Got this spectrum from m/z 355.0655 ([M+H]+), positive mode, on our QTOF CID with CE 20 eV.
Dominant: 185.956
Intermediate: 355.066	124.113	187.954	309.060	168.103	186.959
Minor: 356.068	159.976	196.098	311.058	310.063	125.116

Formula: C15H19BrN2O3
Groups: carboxylic acid; amide; pyrrolidine; aryl bromide
Name: 1-(4-bromo-1-methyl-1H-pyrrole-2-carbonyl)-octahydro-1H-indole-2-carboxylic acid
Smiles: C(=O)(O)C1CC2CCCCC2N1C(=O)c1cc(Br)cn1C
